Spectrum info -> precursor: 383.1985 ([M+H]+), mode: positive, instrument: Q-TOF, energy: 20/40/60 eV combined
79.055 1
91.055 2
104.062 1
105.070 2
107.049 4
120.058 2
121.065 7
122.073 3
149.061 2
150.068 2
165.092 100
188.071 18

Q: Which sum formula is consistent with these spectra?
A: C22H26N2O4
Q: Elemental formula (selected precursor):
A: C22H27N2O4+
Q: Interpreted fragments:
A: 188.071 C11H10NO2+; 165.092 C10H13O2+; 122.073 C8H10O+; 121.065 C8H9O+; 107.049 C7H7O+
Q: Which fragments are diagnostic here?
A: 121.065 = methoxybenzyl; 107.049 = hydroxybenzyl
Q: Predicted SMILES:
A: COc1cc(C)c(CN(C)C(=O)c2ccc3c(c2)CCCC(=O)N3)cc1OC
